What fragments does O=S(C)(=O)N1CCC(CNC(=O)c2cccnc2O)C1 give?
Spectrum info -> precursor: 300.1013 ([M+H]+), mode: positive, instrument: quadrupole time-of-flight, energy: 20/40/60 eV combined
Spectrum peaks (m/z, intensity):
dominant, > 30 %: m/z 122.0242	300.1019
intermediate, 5–30 %: m/z 84.0814	94.0295	162.0589	179.0852	282.0915
minor, ≤ 5 %: m/z 82.0658	108.0123	108.0450	121.0398	135.0558	160.0434
Collision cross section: 162.0
